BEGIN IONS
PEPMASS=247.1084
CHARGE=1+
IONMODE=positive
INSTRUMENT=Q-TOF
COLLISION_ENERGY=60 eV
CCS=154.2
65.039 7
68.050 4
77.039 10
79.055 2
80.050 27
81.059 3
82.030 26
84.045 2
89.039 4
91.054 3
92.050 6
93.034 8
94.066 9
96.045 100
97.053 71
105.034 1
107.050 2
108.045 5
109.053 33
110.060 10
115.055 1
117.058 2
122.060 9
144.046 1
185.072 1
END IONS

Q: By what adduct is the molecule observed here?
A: [M+H]+
Q: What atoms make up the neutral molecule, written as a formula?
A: C13H14N2O3
Q: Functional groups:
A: amide, benzene ring
Q: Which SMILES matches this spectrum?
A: CC(=O)Nc1ccc(OCc2ncc(C)o2)cc1
